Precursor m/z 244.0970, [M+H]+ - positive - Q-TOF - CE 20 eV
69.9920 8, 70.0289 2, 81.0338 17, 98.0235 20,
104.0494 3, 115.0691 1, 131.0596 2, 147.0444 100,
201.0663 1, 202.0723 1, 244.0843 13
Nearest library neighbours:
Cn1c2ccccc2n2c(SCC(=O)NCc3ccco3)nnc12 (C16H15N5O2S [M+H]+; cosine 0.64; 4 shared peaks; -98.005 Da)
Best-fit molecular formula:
C14H13NO3
Formula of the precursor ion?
C14H14NO3+
Determine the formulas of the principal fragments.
147.0444 C9H7O2+, 104.0494 C7H6N+, 81.0338 C5H5O+
Which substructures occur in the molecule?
amide; benzene ring; furan
Give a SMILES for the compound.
c1cc2c(cc1C(=O)NCc1ccco1)CCO2
What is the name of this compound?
N-[(furan-2-yl)methyl]-2,3-dihydro-1-benzofuran-5-carboxamide
